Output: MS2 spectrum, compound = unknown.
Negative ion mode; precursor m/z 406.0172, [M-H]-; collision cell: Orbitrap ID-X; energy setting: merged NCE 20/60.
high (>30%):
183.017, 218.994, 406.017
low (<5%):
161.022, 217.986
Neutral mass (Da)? 407.0260. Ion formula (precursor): C16H7ClF6N3O-. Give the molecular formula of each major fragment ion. 218.994 C8H3ClF3N2-; 183.017 C8H2F3N2-. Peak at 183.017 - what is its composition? C8H2F3N2-. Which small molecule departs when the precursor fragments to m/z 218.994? C8H4F3NO. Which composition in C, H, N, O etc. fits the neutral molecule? C16H8ClF6N3O. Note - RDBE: 11. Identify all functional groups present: amide; benzene ring; imidazole; trifluoromethyl; aryl chloride. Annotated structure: O=C(Nc1ccc(C(F)(F)F)cc1)c1cc(Cl)cc2[nH]c(C(F)(F)F)nc12.
